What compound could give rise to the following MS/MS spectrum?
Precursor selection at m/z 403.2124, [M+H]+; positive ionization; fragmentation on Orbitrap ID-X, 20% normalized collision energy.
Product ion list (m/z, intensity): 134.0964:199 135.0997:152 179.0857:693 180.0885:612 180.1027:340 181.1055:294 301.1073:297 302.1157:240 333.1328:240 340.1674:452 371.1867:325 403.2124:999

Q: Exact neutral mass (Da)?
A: 402.2042
Q: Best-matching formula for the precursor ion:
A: C23H31O6+
Q: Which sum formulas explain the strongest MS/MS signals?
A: 371.1867 C22H27O5+; 340.1674 C21H24O4+; 333.1328 C18H21O6+; 302.1157 C17H18O5+; 301.1073 C17H17O5+
Q: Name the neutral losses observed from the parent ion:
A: CH4O (methanol) to 371.1867
Q: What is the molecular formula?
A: C23H30O6
Q: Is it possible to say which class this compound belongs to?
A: Tannins / Hydrolyzable tannins
Q: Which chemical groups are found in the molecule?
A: phenol, methoxy, benzene ring
Q: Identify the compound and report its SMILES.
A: COc1cc2c(c(O)c1OC)-c1c(cc(OC)c(OC)c1OC)CC(C)C(C)C2
Q: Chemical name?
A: Schisanhenol
Q: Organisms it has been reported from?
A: Schisandra chinensis, Schisandra sphenanthera and 4 more
